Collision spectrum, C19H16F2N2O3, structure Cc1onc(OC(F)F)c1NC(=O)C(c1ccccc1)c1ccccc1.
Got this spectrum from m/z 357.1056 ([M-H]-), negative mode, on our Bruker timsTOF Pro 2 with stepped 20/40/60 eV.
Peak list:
HIGH (> 30 %): [167.0867 [C13H11-]]
MID (5–30 %): [122.0117 [C5H2N2O2-]	165.0711 [C13H9-]	235.0762	262.0885	357.1070 [C19H15F2N2O3-]]
CCS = 180.8
